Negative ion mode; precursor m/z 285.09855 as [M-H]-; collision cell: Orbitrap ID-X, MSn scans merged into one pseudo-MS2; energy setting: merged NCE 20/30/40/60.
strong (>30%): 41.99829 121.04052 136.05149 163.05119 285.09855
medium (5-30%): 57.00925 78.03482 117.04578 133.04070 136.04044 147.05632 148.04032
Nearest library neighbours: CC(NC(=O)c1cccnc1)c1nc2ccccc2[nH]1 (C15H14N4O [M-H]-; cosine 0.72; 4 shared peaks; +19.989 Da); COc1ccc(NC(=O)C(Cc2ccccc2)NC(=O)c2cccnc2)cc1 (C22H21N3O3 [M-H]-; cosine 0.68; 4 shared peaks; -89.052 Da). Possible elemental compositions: C14H14N4O3 (-2.7 ppm), C11H20F2O4S (+2.8 ppm), C7H19FN6OS2 (+4.4 ppm); 16 CHNOPSFCl formulas within 5 ppm. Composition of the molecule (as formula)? C14H14N4O3. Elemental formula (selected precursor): C14H13N4O3-. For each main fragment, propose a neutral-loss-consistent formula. 163.05119 C8H7N2O2-; 121.04052 C6H5N2O-; 41.99829 CNO-. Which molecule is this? Pyridoxal isonicotinoyl hydrazone. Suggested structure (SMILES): Cc1ncc(CO)c(C=NNC(=O)c2ccncc2)c1O.
